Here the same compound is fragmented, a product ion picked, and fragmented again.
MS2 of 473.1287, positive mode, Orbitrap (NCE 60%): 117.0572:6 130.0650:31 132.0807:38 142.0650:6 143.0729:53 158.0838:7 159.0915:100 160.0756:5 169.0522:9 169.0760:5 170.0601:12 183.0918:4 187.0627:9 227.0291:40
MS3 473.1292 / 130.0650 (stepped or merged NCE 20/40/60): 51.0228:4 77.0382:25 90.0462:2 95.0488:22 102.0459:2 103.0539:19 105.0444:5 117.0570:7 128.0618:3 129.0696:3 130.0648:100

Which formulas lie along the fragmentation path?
C22H19F6N2O3+, minus C13H11F6NO3 gives C9H8N+
1. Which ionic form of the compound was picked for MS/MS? [M+H]+
2. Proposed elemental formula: C22H18F6N2O3
3. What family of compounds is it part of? Organic acids and derivatives > Carboxylic acids and derivatives > Amino acids, peptides, and analogues
4. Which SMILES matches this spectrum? CC(=O)NC(Cc1c[nH]c2ccccc12)C(=O)OCc1cc(C(F)(F)F)cc(C(F)(F)F)c1
